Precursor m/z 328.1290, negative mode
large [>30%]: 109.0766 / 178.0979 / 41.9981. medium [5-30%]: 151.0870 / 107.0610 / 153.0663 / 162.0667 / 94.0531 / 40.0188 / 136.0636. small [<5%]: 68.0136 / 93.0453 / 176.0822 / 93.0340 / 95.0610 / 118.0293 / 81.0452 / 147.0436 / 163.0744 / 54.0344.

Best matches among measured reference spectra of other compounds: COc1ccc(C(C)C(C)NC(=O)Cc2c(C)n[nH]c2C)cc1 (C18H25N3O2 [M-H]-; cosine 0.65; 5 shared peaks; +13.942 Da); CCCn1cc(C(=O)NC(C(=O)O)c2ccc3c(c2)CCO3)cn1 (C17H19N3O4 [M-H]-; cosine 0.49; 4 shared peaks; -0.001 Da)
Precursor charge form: [M-H]-
So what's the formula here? C17H19N3O4
Precursor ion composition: C17H18N3O4-
What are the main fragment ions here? 178.0979 C9H12N3O-; 162.0667 C8H8N3O-; 151.0870 C8H11N2O-; 109.0766 C6H9N2-; 107.0610 C6H7N2-; 94.0531 C5H6N2-; 41.9981 CNO-; 40.0188 C2H2N-
Characteristic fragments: 41.9981 = cyanate
Which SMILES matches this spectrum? Cc1nn(C)c(C)c1C(=O)N1CCOc2ccccc2C1C(=O)O
Which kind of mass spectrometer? Orbitrap ID-X
Energy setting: NCE 60
